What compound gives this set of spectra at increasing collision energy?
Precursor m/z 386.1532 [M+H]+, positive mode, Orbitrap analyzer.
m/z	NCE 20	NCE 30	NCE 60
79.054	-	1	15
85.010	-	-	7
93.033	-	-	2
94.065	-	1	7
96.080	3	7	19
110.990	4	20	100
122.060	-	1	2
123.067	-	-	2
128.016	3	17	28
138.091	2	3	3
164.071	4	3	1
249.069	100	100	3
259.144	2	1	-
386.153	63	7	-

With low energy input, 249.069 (C12H13N2O2S+) is the prominent product ion; with high energy input, 110.990 (C5H3OS+) is.
Assign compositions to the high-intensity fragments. 249.069 C12H13N2O2S+; 128.016 C5H6NOS+; 110.990 C5H3OS+; 96.080 C6H10N+; 79.054 C6H7+. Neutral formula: C20H23N3O3S. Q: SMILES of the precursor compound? COc1ccc(C)cc1NC(=O)N1CC2CC(NC(=O)c3cccs3)C1C2.
